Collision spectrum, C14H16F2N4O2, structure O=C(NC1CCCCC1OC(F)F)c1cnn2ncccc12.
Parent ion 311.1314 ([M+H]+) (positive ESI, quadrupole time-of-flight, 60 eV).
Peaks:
90.0342 <0.08>
91.0295 <0.03>
118.0403 <0.07>
146.0356 <1.00>
